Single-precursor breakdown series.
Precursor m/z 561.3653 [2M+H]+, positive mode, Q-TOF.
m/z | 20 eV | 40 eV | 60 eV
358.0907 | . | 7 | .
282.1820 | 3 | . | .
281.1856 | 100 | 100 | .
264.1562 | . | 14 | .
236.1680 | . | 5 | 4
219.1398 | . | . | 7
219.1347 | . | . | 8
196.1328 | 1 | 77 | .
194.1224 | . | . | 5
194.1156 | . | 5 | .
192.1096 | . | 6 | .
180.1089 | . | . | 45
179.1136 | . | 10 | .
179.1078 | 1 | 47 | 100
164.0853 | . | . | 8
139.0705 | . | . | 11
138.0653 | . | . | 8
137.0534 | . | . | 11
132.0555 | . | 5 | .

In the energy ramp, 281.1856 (C15H25N2O3+) starts as the base peak and 179.1078 (C11H15O2+) ends as it.
{"fragments": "281.1856 C15H25N2O3+, 196.1328 C11H18NO2+, 179.1078 C11H15O2+", "formula": "C15H24N2O3", "smiles": "c1cc(CC(C)NC(=O)C(C)(C)N)cc(OC)c1OC"}
